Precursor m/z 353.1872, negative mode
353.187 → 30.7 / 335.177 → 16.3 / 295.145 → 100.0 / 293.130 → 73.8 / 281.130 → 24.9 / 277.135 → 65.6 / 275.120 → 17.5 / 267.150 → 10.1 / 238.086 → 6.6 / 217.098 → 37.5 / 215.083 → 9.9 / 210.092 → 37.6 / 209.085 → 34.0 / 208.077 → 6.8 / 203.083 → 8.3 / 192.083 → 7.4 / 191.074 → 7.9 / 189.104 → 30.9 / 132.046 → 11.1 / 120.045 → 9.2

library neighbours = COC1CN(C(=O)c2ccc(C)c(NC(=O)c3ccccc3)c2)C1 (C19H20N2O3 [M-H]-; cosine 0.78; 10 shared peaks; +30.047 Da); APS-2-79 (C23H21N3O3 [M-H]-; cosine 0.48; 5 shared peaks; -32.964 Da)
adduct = [M-H]-
formula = C21H26N2O3
fragments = 295.145 C18H19N2O2-, 293.130 C18H17N2O2-, 277.135 C18H17N2O-
rdbe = 10
smiles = CCN(CC(C)(C)O)C(=O)c1ccc(C)c(NC(=O)c2ccccc2)c1
instrument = Bruker timsTOF Pro 2
collision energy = 40 eV
ccs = 190.6
